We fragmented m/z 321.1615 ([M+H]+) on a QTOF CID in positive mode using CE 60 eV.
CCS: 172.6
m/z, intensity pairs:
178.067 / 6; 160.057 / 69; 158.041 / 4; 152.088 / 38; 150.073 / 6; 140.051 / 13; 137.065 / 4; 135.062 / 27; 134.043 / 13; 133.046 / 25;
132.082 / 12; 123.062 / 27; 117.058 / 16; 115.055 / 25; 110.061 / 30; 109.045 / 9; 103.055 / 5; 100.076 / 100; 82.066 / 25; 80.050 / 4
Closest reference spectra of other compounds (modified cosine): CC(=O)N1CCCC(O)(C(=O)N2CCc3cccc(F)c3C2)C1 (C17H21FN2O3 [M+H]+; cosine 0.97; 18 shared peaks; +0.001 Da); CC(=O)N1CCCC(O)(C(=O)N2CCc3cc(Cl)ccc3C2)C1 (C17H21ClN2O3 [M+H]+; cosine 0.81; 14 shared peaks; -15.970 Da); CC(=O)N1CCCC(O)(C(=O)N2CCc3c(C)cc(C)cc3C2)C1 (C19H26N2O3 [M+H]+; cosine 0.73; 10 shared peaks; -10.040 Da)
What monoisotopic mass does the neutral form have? 320.1536
Formulas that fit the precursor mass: C17H21FN2O3 (+1.9 ppm), C20H20N2O2 (+5.5 ppm), C10H24N8S2 (-7.2 ppm); 33 CHNOPSFCl formulas within 10 ppm
What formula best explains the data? C17H21FN2O3
Main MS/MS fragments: 160.057 C10H7FN+, 152.088 C9H11FN+, 135.062 C9H8F+, 133.046 C9H6F+, 123.062 C8H8F+, 109.045 C7H6F+, 100.076 C5H10NO+, 82.066 C5H8N+
Key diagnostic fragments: 109.045 = fluorobenzyl
Inferred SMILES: CC(=O)N1CCCC(O)(C(=O)N2CCc3cc(F)ccc3C2)C1
